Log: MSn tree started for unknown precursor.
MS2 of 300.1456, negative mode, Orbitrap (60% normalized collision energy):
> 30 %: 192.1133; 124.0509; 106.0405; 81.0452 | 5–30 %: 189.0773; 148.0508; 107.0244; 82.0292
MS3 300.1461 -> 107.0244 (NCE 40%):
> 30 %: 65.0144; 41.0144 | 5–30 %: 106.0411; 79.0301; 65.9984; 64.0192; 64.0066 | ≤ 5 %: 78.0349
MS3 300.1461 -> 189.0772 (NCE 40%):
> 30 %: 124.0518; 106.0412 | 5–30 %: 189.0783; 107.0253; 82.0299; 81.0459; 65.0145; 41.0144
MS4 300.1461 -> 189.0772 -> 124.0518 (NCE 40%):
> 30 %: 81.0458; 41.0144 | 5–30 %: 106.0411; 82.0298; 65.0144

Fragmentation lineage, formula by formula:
C15H18N5O2- -(C10H15N3O)-> C5H3N2O-
C15H18N5O2- -(C6H9NO)-> C9H9N4O- -(C4H3N)-> C5H6N3O-
ADDUCT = [M-H]-
FORMULA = C15H19N5O2
SMILES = c1(C)c(C(=O)NC2CCCC2)cnn1-c1nc(=O)cc(C)[nH]1
